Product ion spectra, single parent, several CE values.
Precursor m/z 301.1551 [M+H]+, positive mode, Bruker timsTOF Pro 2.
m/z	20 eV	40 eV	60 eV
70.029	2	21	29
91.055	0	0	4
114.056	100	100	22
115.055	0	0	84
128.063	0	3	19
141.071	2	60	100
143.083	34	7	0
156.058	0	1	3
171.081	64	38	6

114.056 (C5H8NO2+) rules the low-energy spectrum, and 141.071 (C11H9+) rules the high-energy one.
formula: C17H20N2O3
smiles: C(NC(=O)N1CCOCC1)c1c(OC)ccc2ccccc12
